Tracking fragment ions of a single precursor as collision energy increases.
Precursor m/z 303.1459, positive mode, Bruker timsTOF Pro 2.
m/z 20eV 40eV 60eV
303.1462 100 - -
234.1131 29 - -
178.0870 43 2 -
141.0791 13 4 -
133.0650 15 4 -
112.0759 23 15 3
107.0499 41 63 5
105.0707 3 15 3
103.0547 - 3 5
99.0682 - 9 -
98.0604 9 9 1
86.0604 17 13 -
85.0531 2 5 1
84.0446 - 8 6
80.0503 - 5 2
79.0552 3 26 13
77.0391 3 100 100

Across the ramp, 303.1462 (C15H19N4O3+) is the base peak at the low end and 77.0391 (C6H5+) at the high end.
Adduct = [M+H]+
Fragments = 234.1131 C13H16NO3+, 178.0870 C10H12NO2+, 112.0759 C6H10NO+, 107.0499 C7H7O+, 86.0604 C4H8NO+, 79.0552 C6H7+, 77.0391 C6H5+
Formula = C15H18N4O3
Smiles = c1cn(CC2CN(C(=O)COc3ccccc3)CCO2)nn1
Name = 2-phenoxy-1-{2-[(1H-1,2,3-triazol-1-yl)methyl]morpholin-4-yl}ethan-1-one
